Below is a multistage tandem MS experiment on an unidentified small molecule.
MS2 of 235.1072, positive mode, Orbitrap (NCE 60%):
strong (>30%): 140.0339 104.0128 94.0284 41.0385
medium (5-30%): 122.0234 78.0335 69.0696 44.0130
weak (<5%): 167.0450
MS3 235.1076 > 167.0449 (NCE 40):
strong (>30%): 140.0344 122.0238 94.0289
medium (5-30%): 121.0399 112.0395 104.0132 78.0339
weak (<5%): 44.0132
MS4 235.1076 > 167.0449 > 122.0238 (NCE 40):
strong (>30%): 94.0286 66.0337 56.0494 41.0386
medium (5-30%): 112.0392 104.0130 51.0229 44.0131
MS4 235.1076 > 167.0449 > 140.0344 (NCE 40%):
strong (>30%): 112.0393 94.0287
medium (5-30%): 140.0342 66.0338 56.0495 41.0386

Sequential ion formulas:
C12H15N2O3+ -(C5H8)-> C7H7N2O3+ -(CH3NO)-> C6H4NO2+
C12H15N2O3+ -(C5H8)-> C7H7N2O3+ -(CHN)-> C6H6NO3+
Question: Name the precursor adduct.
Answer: [M+H]+
Question: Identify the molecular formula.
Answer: C12H14N2O3
Question: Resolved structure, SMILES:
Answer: CC1(NC(=O)c2cccc(C(=O)O)n2)CCC1
